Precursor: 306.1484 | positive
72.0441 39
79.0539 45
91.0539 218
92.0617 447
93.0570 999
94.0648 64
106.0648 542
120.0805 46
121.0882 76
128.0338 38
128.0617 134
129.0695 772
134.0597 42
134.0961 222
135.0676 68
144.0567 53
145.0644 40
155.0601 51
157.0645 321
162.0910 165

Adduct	[M+H]+
Candidate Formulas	C12H23N3O4S (+0.6 ppm), C15H20ClN5 (+1.3 ppm), C20H19NO2 (-1.5 ppm), C7H18F3N7O3 (-3.9 ppm), C15H22F3NS (-4.5 ppm); 14 CHNOPSFCl formulas within 5 ppm
Formula	C20H19NO2
Smiles	CCN(C(=O)COc1cccc2ccccc12)c1ccccc1
Instrument	Orbitrap ID-X
Collision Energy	NCE 60%
